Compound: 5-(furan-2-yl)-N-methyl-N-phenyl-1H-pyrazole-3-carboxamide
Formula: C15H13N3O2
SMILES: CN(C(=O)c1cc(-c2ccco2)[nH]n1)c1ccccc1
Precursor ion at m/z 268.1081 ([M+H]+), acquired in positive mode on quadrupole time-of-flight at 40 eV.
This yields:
77.0386:21[C6H5+] 78.0339:4 105.0336:29[C7H5O+] 105.0451:8[C6H5N2+] 106.0289:27 108.0807:2[C7H10N+] 133.0400:11[C7H5N2O+] 161.0351:100[C8H5N2O2+]
Collision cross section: 156.4
